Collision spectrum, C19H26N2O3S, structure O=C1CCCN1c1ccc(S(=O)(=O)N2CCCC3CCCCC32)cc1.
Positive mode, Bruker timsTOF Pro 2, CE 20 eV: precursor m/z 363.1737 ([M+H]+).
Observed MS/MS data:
Product m/z,rel_int,label
363.175,100,C19H27N2O3S+
224.038,84,C10H10NO3S+
241.065,17,
123.117,14,C9H15+
138.128,13,C9H16N+
81.071,11,C6H9+
160.076,6,C10H10NO+
253.065,6,
CCS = 187.5
